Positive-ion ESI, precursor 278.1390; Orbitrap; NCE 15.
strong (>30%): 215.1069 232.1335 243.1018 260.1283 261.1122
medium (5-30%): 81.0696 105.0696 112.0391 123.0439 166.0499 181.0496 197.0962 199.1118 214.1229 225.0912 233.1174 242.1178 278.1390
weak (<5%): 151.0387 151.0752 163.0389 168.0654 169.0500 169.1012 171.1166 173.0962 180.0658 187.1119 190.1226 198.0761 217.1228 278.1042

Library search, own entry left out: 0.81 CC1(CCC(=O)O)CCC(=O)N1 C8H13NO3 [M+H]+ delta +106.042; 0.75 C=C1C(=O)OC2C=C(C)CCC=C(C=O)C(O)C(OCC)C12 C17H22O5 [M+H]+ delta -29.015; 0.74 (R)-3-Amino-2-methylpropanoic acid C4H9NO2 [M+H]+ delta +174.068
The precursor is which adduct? [M+H]+
Candidate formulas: C15H19NO4 (+1.1 ppm), C8H19N7O2S (-1.3 ppm), C13H21F2NOS (+1.9 ppm), C12H20FNO5 (-3.0 ppm), C10H20ClN5O2 (+4.2 ppm); 8 CHNOPSFCl formulas within 5 ppm
Which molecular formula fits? C15H19NO4
Fragment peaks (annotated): 261.1122 C15H17O4+, 260.1283 C15H18NO3+, 243.1018 C15H15O3+, 232.1335 C14H18NO2+, 215.1069 C14H15O2+
What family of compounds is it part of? Lipids and lipid-like molecules > Prenol lipids > Terpene lactones
Functional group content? lactone; amide; ketone
Annotation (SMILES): CC(=CC(=O)CC12C(=O)OC3(C)CCC1CC32)C(N)=O
Compound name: Pinthunamide
